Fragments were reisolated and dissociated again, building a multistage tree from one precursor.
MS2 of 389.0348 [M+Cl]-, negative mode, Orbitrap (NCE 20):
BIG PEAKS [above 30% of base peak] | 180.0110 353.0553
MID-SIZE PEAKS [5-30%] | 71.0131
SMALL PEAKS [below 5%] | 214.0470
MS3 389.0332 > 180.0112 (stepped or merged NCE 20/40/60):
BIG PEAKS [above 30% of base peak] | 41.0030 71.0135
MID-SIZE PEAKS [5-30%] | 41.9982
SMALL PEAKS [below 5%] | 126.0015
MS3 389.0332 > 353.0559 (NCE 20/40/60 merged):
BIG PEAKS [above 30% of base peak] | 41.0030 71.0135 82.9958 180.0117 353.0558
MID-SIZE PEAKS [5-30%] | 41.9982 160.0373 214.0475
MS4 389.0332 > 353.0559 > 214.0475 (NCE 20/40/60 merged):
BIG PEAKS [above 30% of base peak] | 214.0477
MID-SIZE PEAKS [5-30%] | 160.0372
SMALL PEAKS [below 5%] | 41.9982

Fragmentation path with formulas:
C16H13ClF3N2O2S- -(ClH)-> C16H12F3N2O2S-
Q: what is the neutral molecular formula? C16H13F3N2O2S. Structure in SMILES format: O=C(Nc1ccccc1C(F)(F)F)C1CN(C(=O)c2cccs2)C1.
